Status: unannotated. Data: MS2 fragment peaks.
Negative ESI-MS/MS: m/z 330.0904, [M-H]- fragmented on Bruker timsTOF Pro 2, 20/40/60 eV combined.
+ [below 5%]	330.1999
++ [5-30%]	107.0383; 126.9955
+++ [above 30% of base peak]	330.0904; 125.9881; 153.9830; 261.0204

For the [M-H]- case the neutral comes to 330.0904 + 1.0073 = 331.0977 Da.
My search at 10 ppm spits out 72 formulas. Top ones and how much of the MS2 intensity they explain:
C18H18ClNO3 +0.5 ppm, 100%
C13H19Cl2N5O +3.1 ppm, 100%
C12H13N9OS +3.9 ppm, 100%
Explained-intensity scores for C18H18ClNO3 and C13H19Cl2N5O are indistinguishable; the molecular formula is C18H18ClNO3 (+0.5 ppm, RDBE 10).
Fragment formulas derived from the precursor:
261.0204 C13H8ClNO3-, loss of C5H9
153.9830 C7H3ClO2-, loss of C11H14NO
126.9955 C6H4ClO-, loss of C12H13NO2
125.9881 C6H3ClO-, loss of C12H14NO2
107.0383 C6H5NO-, loss of C12H12ClO2
The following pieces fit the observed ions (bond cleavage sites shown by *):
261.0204 *Oc1ccc(NC(=O)c2ccc(O)c(Cl)c2)cc1
153.9830 *C(=O)c1ccc(O)c(Cl)c1
126.9955 *c1ccc(O)c(Cl)c1
125.9881 *c1ccc(O)c(Cl)c1
Identified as O=C(Nc1ccc(OC2CCCC2)cc1)c1ccc(O)c(Cl)c1 (molecular formula C18H18ClNO3).
